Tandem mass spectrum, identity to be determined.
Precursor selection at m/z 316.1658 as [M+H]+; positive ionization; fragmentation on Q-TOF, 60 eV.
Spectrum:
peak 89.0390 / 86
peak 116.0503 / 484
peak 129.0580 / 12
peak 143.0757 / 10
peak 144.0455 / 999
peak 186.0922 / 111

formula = C17H21N3O3
smiles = CCCn1cc(C(=O)N2CCOC(C(N)=O)C2)c2ccccc21
name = 4-(1-propyl-1H-indole-3-carbonyl)morpholine-2-carboxamide
